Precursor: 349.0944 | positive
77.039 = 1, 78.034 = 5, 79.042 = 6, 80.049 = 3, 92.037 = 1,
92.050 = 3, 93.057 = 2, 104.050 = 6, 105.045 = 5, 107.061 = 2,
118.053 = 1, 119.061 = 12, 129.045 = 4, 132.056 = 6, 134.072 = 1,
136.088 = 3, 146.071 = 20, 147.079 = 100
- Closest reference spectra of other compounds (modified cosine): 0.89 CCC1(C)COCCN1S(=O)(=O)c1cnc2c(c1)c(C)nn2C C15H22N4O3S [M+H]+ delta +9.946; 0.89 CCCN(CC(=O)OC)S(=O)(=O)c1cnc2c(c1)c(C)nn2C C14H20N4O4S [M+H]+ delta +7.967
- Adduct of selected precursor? [M+H]+
- Formula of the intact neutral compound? C13H15F3N4O2S
- Detected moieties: sulfonamide; pyridine; pyrazole; trifluoromethyl
- Any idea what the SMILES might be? C=CCN(CC(F)(F)F)S(=O)(=O)c1cnc2c(c1)c(C)nn2C
- MS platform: Bruker timsTOF Pro 2
- Collision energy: 60 eV
- CCS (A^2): 172.1
